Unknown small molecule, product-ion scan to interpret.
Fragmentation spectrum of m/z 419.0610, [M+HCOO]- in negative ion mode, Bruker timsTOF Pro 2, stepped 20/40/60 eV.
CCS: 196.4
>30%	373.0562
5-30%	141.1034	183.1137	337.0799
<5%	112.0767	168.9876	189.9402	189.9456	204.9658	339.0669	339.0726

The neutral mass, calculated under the [M+HCOO]- assumption, is 419.0610 - 44.9982 = 374.0628 Da.
formula_candidates=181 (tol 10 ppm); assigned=C16H20Cl2N2O2S; error=+1.5 ppm; rdbe=7
Consistent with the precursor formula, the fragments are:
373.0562 C16H19Cl2N2O2S-, loss of formic acid from the adduct (CH2O2)
337.0799 C16H18ClN2O2S-, loss of CH3ClO2
183.1137 C9H15N2O2-, loss of C8H6Cl2O2S
141.1034 C7H13N2O-, loss of C10H8Cl2O3S
112.0767 C6H10NO-, loss of C11H11Cl2NO3S
Note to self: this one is CC(=O)N1CCC(NC(=O)CSCc2ccc(Cl)cc2Cl)CC1, C16H20Cl2N2O2S.
